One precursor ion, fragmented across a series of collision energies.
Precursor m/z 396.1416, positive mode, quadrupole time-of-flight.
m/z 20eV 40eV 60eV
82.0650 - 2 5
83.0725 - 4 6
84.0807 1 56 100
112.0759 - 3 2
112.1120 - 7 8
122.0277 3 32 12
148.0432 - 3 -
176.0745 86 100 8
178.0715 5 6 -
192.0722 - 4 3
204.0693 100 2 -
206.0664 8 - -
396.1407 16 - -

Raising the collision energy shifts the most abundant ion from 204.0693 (C8H14NO3S+) to 84.0807 (C5H10N+).
Question: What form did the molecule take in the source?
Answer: [M+H]+
Question: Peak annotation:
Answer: 204.0693 C8H14NO3S+; 176.0745 C7H14NO2S+; 122.0277 C3H8NO2S+; 84.0807 C5H10N+
Question: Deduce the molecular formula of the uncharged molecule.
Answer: C18H25N3O3S2
Question: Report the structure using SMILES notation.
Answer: CCS(=O)(=O)N1CCCC(C(=O)Nc2sc3c(c2C#N)CCCCC3)C1
